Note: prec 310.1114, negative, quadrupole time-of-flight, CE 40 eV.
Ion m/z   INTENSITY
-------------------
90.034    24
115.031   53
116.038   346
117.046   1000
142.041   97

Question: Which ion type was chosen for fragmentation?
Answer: [M-H]-
Question: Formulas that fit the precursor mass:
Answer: C13H23F2NOS2 (-0.8 ppm), C16H14FN5O (+1.4 ppm), C14H19FN3O2P (-3.9 ppm); 37 CHNOPSFCl formulas within 10 ppm
Question: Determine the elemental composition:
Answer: C16H14FN5O
Question: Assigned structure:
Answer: Cc1cc(CNC(=O)c2ccc(-n3cnnn3)cc2)ccc1F
Question: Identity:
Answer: N-[(4-fluoro-3-methylphenyl)methyl]-4-(1H-1,2,3,4-tetrazol-1-yl)benzamide
